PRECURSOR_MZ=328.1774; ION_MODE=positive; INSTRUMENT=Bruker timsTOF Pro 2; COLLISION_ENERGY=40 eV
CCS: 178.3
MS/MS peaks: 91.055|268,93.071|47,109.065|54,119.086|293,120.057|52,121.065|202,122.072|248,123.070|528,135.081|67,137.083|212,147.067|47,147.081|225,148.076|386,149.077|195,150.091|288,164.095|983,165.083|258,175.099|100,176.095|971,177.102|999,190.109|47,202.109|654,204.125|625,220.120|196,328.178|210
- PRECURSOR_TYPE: [M+H]+
- For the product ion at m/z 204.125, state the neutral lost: C7H8O2
- Assigned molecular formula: C17H21N5O2
- Functional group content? alcohol, benzene ring, pyrimidine
- Compound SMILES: O(CC(O)CNc1cc(CC)nc2ncnn12)c1cccc(C)c1
